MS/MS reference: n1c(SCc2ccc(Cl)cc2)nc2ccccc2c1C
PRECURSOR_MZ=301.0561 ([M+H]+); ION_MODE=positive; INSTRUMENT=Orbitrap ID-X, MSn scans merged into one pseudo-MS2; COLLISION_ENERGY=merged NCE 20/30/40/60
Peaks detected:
big peaks (>30%): 125.015 [C7H6Cl+]
mid-size peaks (5-30%): 89.038 [C7H5+] / 98.999 / 63.023 / 90.046 [C7H6+] / 265.079 [C16H13N2S+] / 301.056 [C16H14ClN2S+] / 72.984
small peaks (<5%): 65.038 / 143.060 [C9H7N2+] / 74.999
